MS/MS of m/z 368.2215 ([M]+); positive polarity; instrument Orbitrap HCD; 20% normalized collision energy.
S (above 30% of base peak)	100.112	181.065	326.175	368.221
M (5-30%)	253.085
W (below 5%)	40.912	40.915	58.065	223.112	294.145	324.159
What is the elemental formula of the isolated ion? C23H30NO3+
Characteristic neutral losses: C3H6 (propene) to 326.175
Provide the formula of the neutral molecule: C23H30NO3+
Based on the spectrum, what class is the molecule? Benzopyrans / 1-benzopyrans
Key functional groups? ester, quaternary ammonium, benzene ring
Canonical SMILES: CC(C)[N+](C)(CCOC(=O)C1c2ccccc2Oc2ccccc21)C(C)C
What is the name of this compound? propantheline
